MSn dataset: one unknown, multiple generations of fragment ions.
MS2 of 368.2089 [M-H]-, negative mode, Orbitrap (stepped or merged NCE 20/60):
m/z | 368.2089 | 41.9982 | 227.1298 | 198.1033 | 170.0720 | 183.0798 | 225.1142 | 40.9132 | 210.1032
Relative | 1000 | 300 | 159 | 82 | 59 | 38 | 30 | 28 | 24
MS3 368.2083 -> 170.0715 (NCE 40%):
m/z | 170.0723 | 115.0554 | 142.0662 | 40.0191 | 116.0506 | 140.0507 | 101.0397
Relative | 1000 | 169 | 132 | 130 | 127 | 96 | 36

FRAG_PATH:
C20H26N5O2- -(C10H18N2O2)-> C10H8N3-
Proposed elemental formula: C20H27N5O2. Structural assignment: CN(C(=O)N1CCC(c2nc(-c3ccccc3)n[nH]2)CC1)C1CCOCC1.
